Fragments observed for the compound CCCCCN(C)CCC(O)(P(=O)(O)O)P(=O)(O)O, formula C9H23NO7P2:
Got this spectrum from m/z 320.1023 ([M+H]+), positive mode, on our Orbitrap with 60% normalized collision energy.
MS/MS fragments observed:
44.0494	52	C2H6N+
55.0177	37
58.0649	999	C3H8N+
100.1118	37	C6H14N+
102.1275	182	C6H16N+
114.1275	613	C7H16N+
121.0048	30	C3H6O3P+
134.0599	49
